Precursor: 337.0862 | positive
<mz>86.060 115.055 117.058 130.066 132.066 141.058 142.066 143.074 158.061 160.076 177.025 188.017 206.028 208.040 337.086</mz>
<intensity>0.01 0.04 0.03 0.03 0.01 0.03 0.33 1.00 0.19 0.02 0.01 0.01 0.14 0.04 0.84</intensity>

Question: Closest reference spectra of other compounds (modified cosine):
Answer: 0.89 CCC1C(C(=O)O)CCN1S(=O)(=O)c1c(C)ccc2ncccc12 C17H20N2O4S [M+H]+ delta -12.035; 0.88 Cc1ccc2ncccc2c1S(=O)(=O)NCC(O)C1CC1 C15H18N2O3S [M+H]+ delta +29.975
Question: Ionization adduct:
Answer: [M+H]+
Question: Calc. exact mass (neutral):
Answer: 336.0780
Question: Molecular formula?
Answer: C15H16N2O5S
Question: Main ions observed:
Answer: 206.028 C10H8NO2S+, 143.074 C10H9N+, 142.066 C10H8N+
Question: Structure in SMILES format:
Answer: Cc1ccc2ncccc2c1S(=O)(=O)N1CCOCC1C(=O)O
Question: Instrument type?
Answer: Bruker timsTOF Pro 2
Question: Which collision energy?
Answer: 20/40/60 eV combined
Question: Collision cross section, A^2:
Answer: 169.3
